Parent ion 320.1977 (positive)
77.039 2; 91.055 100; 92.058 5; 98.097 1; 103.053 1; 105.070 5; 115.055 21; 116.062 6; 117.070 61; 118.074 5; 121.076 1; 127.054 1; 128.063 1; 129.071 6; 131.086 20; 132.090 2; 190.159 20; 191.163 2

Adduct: [M+NH4]+
Candidate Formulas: C12H25F3N2OS (-0.3 ppm), C17H22N2O3 (+2.8 ppm), C12H20F2N6O (-9.2 ppm); 21 CHNOPSFCl formulas within 10 ppm
Formula: C17H22N2O3
Diagnostic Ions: 91.055 = benzyl/tropylium
Smiles: CCc1ncoc1C(=O)N(C)Cc1cc(C)c(OC)c(C)c1
Instrument: Bruker timsTOF Pro 2
Collision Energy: 60 eV
Ccs: 180.2
